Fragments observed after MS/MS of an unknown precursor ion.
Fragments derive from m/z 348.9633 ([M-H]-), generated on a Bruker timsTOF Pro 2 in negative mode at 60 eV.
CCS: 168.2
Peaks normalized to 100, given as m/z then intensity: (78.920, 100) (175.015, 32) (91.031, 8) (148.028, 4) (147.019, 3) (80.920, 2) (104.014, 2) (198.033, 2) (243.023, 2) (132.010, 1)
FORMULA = C14H8BrFN2O3
RDBE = 11
SMILES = O=C(Nc1ccc2oc(=O)[nH]c2c1)c1cc(F)cc(Br)c1
